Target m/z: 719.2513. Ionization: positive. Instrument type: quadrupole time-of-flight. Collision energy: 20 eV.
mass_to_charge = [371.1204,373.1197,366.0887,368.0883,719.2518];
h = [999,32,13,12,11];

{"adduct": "[2M+Na]+", "formula": "C18H21FN2O2S", "precursor_ion": "C36H42F2N4NaO4S2+"}
